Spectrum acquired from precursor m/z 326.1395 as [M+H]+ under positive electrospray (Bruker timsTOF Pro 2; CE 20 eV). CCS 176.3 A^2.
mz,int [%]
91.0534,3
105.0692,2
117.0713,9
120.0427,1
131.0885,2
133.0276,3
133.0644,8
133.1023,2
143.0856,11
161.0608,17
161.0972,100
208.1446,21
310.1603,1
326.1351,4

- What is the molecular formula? C19H19NO4
- Proposed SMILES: O=C(O)c1cccc(NC(=O)C2(c3ccccc3)CCOCC2)c1
